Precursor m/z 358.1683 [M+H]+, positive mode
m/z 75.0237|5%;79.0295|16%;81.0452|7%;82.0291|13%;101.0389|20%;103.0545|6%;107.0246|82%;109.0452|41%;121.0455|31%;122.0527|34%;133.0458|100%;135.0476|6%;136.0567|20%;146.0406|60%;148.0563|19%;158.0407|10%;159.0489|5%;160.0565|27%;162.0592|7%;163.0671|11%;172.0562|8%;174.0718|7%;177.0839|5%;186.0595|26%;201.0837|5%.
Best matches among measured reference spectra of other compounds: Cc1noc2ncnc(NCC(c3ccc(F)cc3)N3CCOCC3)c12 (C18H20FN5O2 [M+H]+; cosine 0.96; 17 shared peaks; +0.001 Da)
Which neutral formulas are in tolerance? C15H21F2N5O3 (-0.6 ppm), C18H20FN5O2 (+2.6 ppm), C11H28N5O4PS (+3.0 ppm); 52 CHNOPSFCl formulas within 10 ppm
Which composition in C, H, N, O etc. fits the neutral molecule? C18H20FN5O2
Which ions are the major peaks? 160.0565 C10H7FN+; 146.0406 C9H5FN+; 136.0567 C8H7FN+; 133.0458 C9H6F+; 122.0527 C8H7F+; 121.0455 C8H6F+; 109.0452 C7H6F+; 101.0389 C8H5+
For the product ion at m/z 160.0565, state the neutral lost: C8H14N4O2
Inferred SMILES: Cc1noc2ncnc(NCC(c3cccc(F)c3)N3CCOCC3)c12
MS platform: Bruker timsTOF Pro 2
Energy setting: 60 eV
Collision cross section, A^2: 184.1
